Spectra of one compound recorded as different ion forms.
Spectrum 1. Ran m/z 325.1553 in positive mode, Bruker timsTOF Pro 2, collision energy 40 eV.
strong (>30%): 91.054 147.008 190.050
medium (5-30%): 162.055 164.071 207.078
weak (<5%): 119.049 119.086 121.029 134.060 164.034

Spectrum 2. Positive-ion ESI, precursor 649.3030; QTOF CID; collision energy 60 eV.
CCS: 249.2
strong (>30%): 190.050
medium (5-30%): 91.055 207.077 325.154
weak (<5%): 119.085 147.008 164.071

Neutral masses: 324.1480 from 325.1553 as [M+H]+, 324.1479 from 649.3030 as [2M+H]+.
Question: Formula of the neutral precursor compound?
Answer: C19H20N2O3
Question: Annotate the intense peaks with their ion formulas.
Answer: from the [M+H]+ precursor, 190.050 C10H8NO3+, 164.071 C9H10NO2+, 162.055 C9H8NO2+, 147.008 C8H3O3+, 91.054 C7H7+
Question: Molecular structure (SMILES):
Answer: CC(CNC(=O)c1ccc2c(c1)C(=O)NCCO2)c1ccccc1
